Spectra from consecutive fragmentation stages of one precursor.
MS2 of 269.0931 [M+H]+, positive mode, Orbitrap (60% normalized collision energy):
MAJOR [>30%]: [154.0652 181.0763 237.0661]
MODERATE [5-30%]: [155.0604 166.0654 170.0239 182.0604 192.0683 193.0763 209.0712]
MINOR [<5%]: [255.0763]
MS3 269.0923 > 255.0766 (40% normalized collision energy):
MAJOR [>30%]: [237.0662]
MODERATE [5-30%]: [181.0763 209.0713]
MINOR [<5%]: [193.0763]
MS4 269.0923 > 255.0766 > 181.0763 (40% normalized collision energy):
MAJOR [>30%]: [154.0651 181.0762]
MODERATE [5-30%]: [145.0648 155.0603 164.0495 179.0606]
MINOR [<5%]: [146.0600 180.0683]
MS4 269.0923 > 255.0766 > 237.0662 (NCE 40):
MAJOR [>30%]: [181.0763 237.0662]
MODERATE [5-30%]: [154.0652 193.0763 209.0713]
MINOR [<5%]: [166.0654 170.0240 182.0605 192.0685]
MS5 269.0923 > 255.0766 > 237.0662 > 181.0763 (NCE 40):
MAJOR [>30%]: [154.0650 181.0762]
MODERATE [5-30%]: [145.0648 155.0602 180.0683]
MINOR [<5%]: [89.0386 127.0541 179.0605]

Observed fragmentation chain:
C15H13N2O3+ -(CH2)-> C14H11N2O3+ -(C2H2O3)-> C12H9N2+
C15H13N2O3+ -(CH2)-> C14H11N2O3+ -(H2O)-> C14H9N2O2+ -(C2O2)-> C12H9N2+
{"formula": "C15H12N2O3", "smiles": "COC(=O)c1[nH]c(=O)c2ccccc2c1-c1ccc[nH]1"}
